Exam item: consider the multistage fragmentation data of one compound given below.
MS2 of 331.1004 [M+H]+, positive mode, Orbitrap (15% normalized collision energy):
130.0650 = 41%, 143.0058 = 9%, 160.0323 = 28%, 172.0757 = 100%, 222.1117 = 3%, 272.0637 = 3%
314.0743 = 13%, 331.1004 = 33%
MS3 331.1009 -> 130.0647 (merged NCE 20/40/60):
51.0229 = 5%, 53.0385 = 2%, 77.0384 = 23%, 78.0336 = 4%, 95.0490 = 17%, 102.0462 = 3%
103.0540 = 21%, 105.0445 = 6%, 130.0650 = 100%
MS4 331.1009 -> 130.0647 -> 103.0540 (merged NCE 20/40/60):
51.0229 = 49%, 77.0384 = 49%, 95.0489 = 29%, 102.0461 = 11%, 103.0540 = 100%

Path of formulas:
C18H17ClFN2O+ -(C9H9ClFNO)-> C9H8N+ -(CHN)-> C8H7+
{"formula": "C18H16ClFN2O", "name": "N-[(3-CHLORO-4-FLUOROPHENYL)METHYL]-3-(1H-INDOL-5-YL)PROPANAMIDE", "smiles": "O=C(CCc1ccc2[nH]ccc2c1)NCc1ccc(F)c(Cl)c1"}
